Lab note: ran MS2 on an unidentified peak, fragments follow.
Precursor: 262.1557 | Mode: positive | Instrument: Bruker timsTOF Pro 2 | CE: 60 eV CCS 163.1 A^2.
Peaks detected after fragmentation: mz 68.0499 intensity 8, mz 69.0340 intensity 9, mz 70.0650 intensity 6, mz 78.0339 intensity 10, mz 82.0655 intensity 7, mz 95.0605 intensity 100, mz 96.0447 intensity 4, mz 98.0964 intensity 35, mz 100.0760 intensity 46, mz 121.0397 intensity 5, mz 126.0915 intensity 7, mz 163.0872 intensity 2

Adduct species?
[M+H]+
Calculate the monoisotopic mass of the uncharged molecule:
261.1477
Formula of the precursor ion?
C14H20N3O2+
Seeing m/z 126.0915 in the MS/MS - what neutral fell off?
C7H8N2O
Write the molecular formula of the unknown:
C14H19N3O2
Degree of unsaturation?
7
Suggested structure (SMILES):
CC(CC(=O)Nc1cccnc1)N1CCCCC1=O
